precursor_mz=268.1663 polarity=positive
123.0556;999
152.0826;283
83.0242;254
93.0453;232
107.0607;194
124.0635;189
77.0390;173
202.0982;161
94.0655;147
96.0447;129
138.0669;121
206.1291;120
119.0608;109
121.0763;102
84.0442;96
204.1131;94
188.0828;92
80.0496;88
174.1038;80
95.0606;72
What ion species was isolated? [M+H]+
From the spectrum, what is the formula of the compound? C13H21N3O3
Structural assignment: COc1cc(C)nc(N2CCC(O)(COC)CC2)n1
Instrument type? Bruker timsTOF Pro 2
CE: 60 eV
CCS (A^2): 162.8
